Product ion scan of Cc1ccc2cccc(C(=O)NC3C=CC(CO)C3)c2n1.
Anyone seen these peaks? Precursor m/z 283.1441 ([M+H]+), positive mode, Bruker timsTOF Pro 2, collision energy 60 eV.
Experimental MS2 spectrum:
- s, 30-100%: 115.055	142.066 [C10H8N+]
- m, 5-30%: 77.039 [C6H5+]	79.055 [C6H7+]	140.050 [C10H6N+]	141.058 [C10H7N+]	170.060 [C11H8NO+]
Ion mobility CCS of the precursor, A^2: 167.6
